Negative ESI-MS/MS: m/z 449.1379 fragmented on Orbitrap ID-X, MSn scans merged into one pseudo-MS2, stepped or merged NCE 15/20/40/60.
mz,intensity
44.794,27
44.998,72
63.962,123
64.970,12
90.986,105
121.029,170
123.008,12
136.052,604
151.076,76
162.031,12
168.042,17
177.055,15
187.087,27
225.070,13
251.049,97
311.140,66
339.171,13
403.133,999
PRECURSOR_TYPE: [M+HCOO]-. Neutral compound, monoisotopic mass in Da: 404.1406. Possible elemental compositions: C12H19F2N10O2P (-0.3 ppm), C12H20N8O8 (-1.8 ppm), C16H18ClFN10 (+2.1 ppm), C20H24N2O5S (-2.2 ppm), C15H23Cl2FN8 (-2.4 ppm); 83 CHNOPSFCl formulas within 5 ppm. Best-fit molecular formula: C20H24N2O5S. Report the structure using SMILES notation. COc1ccc(CC(=O)Nc2cc(N3CCCS3(=O)=O)ccc2C)cc1OC.
